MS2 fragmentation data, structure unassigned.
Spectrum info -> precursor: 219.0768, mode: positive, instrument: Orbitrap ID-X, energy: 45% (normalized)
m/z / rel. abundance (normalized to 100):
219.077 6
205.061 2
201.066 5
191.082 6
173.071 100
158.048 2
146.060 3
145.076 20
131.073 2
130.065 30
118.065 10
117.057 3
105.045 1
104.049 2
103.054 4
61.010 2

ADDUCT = [M+H]+
FORMULA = C11H10N2O3
SMILES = c1(C)c[nH]c(=O)n1-c1cccc(C(=O)O)c1
